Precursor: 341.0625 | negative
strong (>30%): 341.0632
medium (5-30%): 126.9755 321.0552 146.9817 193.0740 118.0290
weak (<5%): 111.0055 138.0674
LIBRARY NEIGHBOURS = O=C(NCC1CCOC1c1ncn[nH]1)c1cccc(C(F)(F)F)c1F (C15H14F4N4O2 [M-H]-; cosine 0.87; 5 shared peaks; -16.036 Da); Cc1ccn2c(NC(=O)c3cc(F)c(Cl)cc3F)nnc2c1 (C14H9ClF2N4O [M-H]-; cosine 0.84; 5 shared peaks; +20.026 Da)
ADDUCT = [M-H]-
FORMULA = C14H13ClF2N4O2
PRECURSOR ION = C14H12ClF2N4O2-
SMILES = O=C(NCC1CCOC1c1ncn[nH]1)c1cc(F)c(Cl)cc1F
NAME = 4-chloro-2,5-difluoro-N-{[(2S,3S)-2-(1H-1,2,4-triazol-5-yl)oxolan-3-yl]methyl}benzamide
INSTRUMENT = Bruker timsTOF Pro 2
COLLISION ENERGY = stepped 20/40/60 eV
CCS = 179.9
